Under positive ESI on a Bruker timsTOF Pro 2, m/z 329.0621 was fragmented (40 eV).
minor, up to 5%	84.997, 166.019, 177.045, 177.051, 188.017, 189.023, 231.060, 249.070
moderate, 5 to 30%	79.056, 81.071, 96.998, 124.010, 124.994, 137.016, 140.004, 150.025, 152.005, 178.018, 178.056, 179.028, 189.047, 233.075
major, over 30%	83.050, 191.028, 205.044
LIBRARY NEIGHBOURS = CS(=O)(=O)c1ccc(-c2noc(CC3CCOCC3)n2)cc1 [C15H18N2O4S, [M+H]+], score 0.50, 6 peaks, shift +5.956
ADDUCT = [M+H]+
CANDIDATE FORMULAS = C10H12ClF3N4O3 (-0.5 ppm), C13H16N2O4S2 (-1.0 ppm), C8H16F3O8P (+4.1 ppm), C16H18ClFS2 (+7.8 ppm); 101 CHNOPSFCl formulas within 10 ppm
FORMULA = C13H16N2O4S2
FRAGMENTS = 205.044 C10H9N2OS+; 191.028 C9H7N2OS+; 179.028 C8H7N2OS+; 83.050 C5H7O+; 81.071 C6H9+
GROUPS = sulfone, thiophene
SMILES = CS(=O)(=O)c1sccc1-c1noc(CCC2CCOC2)n1
